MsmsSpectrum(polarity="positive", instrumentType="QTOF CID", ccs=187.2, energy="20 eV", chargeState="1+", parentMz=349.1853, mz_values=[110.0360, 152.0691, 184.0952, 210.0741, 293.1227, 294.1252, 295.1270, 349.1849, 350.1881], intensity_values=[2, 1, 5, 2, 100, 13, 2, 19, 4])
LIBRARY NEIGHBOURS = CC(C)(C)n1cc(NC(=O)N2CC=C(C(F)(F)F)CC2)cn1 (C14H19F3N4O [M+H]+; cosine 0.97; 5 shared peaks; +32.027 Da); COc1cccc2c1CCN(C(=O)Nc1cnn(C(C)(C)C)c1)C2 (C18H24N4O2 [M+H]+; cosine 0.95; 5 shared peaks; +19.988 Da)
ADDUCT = [M+H]+
CANDIDATE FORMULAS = C17H27ClF2N2O (+0.1 ppm), C15H23F3N4O2 (+2.0 ppm), C12H27F3N4O2S (-7.6 ppm), C14H25FN4O5 (-8.3 ppm), C20H23F3N2 (-9.5 ppm); 44 CHNOPSFCl formulas within 10 ppm
FORMULA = C15H23F3N4O2
NAME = N-(1-tert-butyl-1H-pyrazol-4-yl)-4-methoxy-4-(trifluoromethyl)piperidine-1-carboxamide
SMILES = FC(F)(F)C1(OC)CCN(C(=O)Nc2cnn(C(C)(C)C)c2)CC1
